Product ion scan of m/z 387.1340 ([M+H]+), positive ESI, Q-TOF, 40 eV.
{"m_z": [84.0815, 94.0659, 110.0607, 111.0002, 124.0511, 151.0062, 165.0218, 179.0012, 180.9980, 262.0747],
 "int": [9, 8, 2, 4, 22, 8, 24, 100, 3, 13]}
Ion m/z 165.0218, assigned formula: C8H6ClN2+. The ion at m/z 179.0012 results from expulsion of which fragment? C10H16N4O. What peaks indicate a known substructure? 84.0815 = tetrahydropyridinium (piperidine type). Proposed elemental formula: C18H19ClN6O2. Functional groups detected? urea; benzene ring; piperidine; pyrazole; aryl chloride. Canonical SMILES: Cn1cc(NC(=O)N2CCCC(c3nc(-c4ccc(Cl)cc4)no3)C2)cn1.
